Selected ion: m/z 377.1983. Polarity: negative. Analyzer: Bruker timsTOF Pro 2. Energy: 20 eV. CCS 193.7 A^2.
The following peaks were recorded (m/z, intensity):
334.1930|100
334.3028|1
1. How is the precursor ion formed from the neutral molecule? [M-H]-
2. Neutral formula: C22H26N4O2
3. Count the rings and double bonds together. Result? 12
4. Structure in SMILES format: NC(=O)N1CCC(C(=O)Nc2ccccc2CN2CCc3ccccc32)CC1
